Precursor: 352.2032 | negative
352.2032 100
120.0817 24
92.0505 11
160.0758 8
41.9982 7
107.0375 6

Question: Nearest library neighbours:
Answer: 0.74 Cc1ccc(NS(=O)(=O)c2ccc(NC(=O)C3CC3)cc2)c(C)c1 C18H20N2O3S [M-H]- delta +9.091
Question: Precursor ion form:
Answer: [M-H]-
Question: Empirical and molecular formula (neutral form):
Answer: C21H27N3O2
Question: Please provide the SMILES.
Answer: [nH]1c(C(=O)NCC2CCN(c3ccccc3OC)C2)cc2c1CCCC2
Question: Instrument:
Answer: Orbitrap ID-X
Question: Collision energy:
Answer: stepped or merged NCE 20/45/60
